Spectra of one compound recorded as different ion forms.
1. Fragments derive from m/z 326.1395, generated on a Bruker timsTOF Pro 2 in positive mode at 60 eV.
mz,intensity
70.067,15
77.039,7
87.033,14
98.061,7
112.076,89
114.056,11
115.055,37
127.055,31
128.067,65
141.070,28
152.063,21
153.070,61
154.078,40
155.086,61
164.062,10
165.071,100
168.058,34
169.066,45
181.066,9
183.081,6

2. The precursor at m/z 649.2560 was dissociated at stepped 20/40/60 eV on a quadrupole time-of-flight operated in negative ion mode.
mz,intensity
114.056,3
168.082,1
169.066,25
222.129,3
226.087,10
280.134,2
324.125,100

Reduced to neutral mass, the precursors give 325.1322 from 326.1395 as [M+H]+, 325.1316 from 649.2560 as [2M-H]-.
Q: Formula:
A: C19H19NO4
Q: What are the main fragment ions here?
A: from the [2M-H]- precursor, 324.125 C19H18NO4-; 226.087 C14H12NO2-; 169.066 C12H9O-; 114.056 C5H8NO2-
Q: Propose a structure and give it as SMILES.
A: O=C(O)C1CCN(C(=O)COc2ccccc2-c2ccccc2)C1
